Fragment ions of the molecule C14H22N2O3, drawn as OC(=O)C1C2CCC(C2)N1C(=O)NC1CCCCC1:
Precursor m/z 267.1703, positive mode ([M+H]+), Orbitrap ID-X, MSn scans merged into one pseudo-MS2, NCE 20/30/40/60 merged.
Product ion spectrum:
• 142.0861 [100.0] "C7H12NO2+"
• 96.0808 [80.0] "C6H10N+"
• 68.0494 [42.7] "C4H6N+"
• 267.1701 [16.4] "C14H23N2O3+"
• 79.0542 [16.4] "C6H7+"
• 55.0543 [7.2] "C4H7+"
• 95.0492 [5.5] "C6H7O+"
• 83.0855 [5.3] "C6H11+"
• 74.0237 [2.7] "C2H4NO2+"
• 221.1647 [2.2] "C13H21N2O+"
• 69.0699 [2.1] "C5H9+"
